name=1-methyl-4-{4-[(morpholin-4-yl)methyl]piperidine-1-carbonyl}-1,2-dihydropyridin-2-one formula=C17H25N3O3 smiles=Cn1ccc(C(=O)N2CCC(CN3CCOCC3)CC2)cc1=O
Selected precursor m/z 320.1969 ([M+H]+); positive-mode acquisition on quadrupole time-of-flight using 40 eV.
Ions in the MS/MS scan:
peak 78.034 31 "C5H4N+"
peak 80.050 179 "C5H6N+"
peak 100.076 36 "C5H10NO+"
peak 108.045 301 "C6H6NO+"
peak 136.040 999 "C7H6NO2+"
peak 177.067 28 "C9H9N2O2+"
peak 233.129 82 "C13H17N2O2+"
Collision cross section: 176.2
